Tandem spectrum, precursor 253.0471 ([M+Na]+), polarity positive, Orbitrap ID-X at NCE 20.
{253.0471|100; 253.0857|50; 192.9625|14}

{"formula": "C13H10O4", "rdbe": "9"}
